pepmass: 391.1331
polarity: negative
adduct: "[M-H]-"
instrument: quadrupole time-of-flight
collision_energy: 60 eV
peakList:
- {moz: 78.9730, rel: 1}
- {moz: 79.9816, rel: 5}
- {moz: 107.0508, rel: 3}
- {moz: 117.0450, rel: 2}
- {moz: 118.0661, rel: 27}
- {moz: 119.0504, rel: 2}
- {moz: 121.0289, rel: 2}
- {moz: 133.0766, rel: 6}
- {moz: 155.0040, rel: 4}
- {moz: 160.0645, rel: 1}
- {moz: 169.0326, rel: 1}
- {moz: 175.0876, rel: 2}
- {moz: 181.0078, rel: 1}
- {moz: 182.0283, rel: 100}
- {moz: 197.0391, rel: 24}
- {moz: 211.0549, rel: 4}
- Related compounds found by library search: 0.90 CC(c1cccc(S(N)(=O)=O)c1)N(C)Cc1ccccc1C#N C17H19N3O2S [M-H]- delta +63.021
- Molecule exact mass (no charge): 392.1406
- Formulas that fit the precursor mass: C19H24N2O5S (-0.6 ppm), C16H26Cl2N4O3 (+5.6 ppm), C12H18F2N8O5 (+9.1 ppm); 144 CHNOPSFCl formulas within 10 ppm
- What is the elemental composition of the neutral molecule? C19H24N2O5S
- Tentative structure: COc1cccc(C(OC)C(=O)N(C)C(C)c2cccc(S(N)(=O)=O)c2)c1
